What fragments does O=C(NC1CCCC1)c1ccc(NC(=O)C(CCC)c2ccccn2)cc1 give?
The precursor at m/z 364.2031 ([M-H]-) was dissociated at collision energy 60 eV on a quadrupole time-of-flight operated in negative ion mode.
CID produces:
|ProductMz|RA %|
|-----|-----|
|92.051|23|
|104.050|16|
|118.029|100|
|132.081|19|
|134.097|61|
|203.120|4|
CCS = 208.3
